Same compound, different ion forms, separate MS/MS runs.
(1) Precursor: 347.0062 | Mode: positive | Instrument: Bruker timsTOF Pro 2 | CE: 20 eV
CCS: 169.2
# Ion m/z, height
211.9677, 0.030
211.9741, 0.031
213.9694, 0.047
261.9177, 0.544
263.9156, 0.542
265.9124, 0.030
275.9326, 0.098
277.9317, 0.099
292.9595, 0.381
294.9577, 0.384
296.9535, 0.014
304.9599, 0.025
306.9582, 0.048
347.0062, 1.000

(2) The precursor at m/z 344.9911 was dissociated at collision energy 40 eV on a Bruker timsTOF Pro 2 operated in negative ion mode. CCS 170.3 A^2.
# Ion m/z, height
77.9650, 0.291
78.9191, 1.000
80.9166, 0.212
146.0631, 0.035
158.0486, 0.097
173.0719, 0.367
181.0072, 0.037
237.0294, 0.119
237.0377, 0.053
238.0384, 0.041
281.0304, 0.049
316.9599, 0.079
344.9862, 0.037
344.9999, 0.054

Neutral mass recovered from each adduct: 345.9989 from 347.0062 as [M+H]+, 345.9984 from 344.9911 as [M-H]-.
FORMULA	C12H15BrN2O3S
FRAGMENTS	from the [M+H]+ precursor, 292.9595 C8H10BrN2O3S+, 275.9326 C8H7BrNO3S+, 261.9177 C7H5BrNO3S+
SMILES	c1c(C(=O)N(C)C2CCC2)ccc(Br)c1S(N)(=O)=O
